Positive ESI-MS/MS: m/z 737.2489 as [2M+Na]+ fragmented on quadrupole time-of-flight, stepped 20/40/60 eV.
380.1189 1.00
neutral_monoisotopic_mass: 357.1289
Which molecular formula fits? C19H17F2N3O2
